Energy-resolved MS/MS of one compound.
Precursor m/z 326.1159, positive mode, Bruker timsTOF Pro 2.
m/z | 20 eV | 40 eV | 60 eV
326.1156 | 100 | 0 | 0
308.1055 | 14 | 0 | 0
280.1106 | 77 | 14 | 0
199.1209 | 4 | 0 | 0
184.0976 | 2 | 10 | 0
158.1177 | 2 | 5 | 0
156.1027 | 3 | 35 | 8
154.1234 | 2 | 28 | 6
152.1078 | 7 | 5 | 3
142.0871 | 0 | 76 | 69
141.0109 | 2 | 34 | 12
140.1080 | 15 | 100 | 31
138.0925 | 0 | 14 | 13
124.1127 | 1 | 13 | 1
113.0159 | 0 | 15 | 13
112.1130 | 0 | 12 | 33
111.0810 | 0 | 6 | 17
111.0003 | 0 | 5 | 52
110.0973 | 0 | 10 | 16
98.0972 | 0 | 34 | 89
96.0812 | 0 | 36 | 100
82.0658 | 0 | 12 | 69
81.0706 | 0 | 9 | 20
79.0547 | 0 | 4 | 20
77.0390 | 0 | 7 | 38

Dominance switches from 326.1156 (C16H21ClNO4+) to 96.0812 (C6H10N+) across the collision energy range.
{"adduct": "[M+H]+", "fragments": "308.1055 C16H19ClNO3+, 280.1106 C15H19ClNO2+, 184.0976 C9H14NO3+, 156.1027 C8H14NO2+, 154.1234 C9H16NO+, 142.0871 C7H12NO2+, 141.0109 C7H6ClO+, 140.1080 C8H14NO+", "formula": "C16H20ClNO4", "smiles": "c1(Cl)ccccc1OCC(=O)N1CCCC(CC(=O)O)CC1", "name": "2-{1-[2-(2-chlorophenoxy)acetyl]azepan-4-yl}acetic acid"}
